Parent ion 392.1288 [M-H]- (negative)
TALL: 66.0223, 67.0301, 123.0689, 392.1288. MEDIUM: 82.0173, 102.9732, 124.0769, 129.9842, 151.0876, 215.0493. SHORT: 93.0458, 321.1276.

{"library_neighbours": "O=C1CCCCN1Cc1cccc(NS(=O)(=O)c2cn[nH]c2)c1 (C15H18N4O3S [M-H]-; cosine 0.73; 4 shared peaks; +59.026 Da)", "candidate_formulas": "C15H25Cl2F4N3 (-0.2 ppm), C14H19F4N7S (+0.5 ppm), C18H23N3O5S (+0.6 ppm), C16H25FNO7P (+2.1 ppm); 65 CHNOPSFCl formulas within 5 ppm", "formula": "C18H23N3O5S", "precursor_ion": "C18H22N3O5S-", "rdbe": "9", "groups": "carboxylic acid, aniline nitrogen, sulfonamide, benzene ring, pyrazole", "smiles": "CN(c1cccc(CCC(=O)O)c1)S(=O)(=O)c1cnn(C2CCOCC2)c1", "instrument": "Orbitrap ID-X, MSn scans merged into one pseudo-MS2", "collision_energy": "stepped or merged NCE 20/40/45/60"}
